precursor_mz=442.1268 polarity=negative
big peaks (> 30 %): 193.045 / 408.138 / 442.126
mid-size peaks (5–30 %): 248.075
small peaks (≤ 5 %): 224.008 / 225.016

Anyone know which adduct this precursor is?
[M-H]-
Neutral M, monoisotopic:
443.1337
Possible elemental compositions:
C22H25N3O3S2 (+0.8 ppm), C27H19F2NO3 (+1.8 ppm), C12H24F3N3O11 (-5.0 ppm), C17H20ClF6N5 (+6.6 ppm); 233 CHNOPSFCl formulas within 10 ppm
Formula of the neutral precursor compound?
C22H25N3O3S2
Deduced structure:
Cc1sc2nc(CSC(C)C(=O)NC3(CO)Cc4ccccc4C3)[nH]c(=O)c2c1C
Which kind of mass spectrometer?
Bruker timsTOF Pro 2
Energy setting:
20 eV
CCS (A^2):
209.3
